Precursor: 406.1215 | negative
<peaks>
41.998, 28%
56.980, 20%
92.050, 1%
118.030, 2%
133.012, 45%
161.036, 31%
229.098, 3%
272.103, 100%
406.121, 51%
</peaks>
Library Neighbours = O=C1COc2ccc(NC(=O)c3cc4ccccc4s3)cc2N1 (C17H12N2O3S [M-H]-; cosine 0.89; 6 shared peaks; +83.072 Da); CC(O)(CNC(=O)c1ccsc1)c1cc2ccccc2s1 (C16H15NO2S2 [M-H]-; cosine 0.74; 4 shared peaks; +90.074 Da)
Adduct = [M-H]-
Neutral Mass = 407.1304
Candidate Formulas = C14H28ClFNO7P (+2.9 ppm), C22H21N3O3S (-3.9 ppm), C11H26N3O11P (-4.2 ppm); 81 CHNOPSFCl formulas within 5 ppm
Formula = C22H21N3O3S
Fragments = 272.103 C14H14N3O3-, 229.098 C13H13N2O2-, 161.036 C8H5N2O2-, 133.012 C8H5S-, 41.998 CNO-
Class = Benzothiophenes / 1-benzothiophenes
Name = ANA-12
Smiles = O=C(Nc1ccccc1C(=O)NC1CCCCNC1=O)c1cc2ccccc2s1
Instrument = Orbitrap ID-X, MSn scans merged into one pseudo-MS2
Collision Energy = NCE 20/30/40/60 merged
